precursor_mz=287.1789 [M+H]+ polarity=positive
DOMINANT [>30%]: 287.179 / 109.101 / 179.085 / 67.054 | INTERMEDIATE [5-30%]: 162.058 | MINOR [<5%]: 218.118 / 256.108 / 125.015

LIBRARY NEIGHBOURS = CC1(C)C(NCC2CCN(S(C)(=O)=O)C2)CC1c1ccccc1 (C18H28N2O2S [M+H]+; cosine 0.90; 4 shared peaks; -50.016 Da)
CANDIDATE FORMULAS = C14H26N2O2S (+0.4 ppm), C14H23F5 (-1.3 ppm), C11H24F2N2O4 (+4.2 ppm), C9H21F3N6O (-4.4 ppm); 6 CHNOPSFCl formulas within 5 ppm
FORMULA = C14H26N2O2S
SMILES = CS(=O)(=O)N1CCCC(NC2CCC23CCCC3)C1
INSTRUMENT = Orbitrap ID-X
COLLISION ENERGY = NCE 20
